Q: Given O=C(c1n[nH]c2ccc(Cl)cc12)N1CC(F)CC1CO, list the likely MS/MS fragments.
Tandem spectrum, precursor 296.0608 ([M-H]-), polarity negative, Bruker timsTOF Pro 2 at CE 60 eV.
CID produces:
STRONG (over 30%)	115.030	121.993	149.988	151.007
MEDIUM (5 to 30%)	148.990
WEAK (up to 5%)	179.002	244.030
CCS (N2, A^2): 163.7
